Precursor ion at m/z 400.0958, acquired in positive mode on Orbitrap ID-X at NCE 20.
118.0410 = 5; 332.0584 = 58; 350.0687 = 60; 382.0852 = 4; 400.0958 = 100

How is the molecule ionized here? [M+H]+
Candidate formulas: C19H17N3O5S (-0.9 ppm), C14H18ClN7O3S (+1.2 ppm), C13H20Cl2FN5O4 (+2.2 ppm), C9H18ClF4N7O2S (+4.5 ppm); 90 CHNOPSFCl formulas within 5 ppm
Candidate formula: C19H17N3O5S
What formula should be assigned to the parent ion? C19H18N3O5S+
What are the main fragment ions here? 382.0852 C19H16N3O4S+; 332.0584 C16H14NO5S+
Losses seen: H2O (water) to 382.0852
Key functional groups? carboxylic acid, amide, sulfone, benzene ring, pyrazole
What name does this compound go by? 3-methanesulfonyl-5-{4-[(1H-pyrazol-1-yl)methyl]benzamido}benzoic acid
Canonical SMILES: CS(=O)(=O)c1cc(NC(=O)c2ccc(Cn3cccn3)cc2)cc(C(=O)O)c1
